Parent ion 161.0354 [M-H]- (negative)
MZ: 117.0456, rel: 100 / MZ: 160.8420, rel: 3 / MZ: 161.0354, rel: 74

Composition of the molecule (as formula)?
C8H6N2O2
Determine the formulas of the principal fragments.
117.0456 C7H5N2-
Losses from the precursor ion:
CO2 (carbon dioxide) to 117.0456
What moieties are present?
carboxylic acid, pyridine
Assigned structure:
O=C(O)c1c[nH]c2cccnc12
Which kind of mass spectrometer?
Orbitrap ID-X
Which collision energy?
NCE 20%
